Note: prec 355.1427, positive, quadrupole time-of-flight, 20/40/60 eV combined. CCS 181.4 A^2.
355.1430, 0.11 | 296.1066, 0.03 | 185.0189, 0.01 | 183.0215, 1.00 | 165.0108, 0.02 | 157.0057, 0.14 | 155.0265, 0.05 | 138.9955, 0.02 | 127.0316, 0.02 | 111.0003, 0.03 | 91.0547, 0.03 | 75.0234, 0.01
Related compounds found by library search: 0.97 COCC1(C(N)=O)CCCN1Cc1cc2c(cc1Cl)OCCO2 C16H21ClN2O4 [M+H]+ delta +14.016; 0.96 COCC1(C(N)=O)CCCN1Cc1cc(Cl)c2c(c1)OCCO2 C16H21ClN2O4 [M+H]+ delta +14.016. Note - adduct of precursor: [M+H]+. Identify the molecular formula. C17H23ClN2O4. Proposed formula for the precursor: C17H24ClN2O4+. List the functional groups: amide; methoxy; tertiary amine; benzene ring; pyrrolidine; aryl chloride. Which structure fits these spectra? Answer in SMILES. CNC(=O)C1(COC)CCCN1Cc1cc2c(cc1Cl)OCCO2.
